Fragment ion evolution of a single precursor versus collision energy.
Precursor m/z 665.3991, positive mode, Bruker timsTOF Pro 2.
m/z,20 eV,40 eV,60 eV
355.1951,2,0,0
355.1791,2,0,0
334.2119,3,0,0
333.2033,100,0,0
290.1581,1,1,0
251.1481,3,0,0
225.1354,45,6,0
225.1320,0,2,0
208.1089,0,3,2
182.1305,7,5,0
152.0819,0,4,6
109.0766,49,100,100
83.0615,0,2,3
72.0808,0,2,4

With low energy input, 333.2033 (C16H25N6O2+) is the prominent product ion; with high energy input, 109.0766 (C6H9N2+) is.
Which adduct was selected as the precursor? [2M+H]+
Candidate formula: C16H24N6O2
Q: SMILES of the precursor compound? CC(NC(=O)NC(c1nc(C2CC2)no1)C(C)C)c1cnn(C)c1
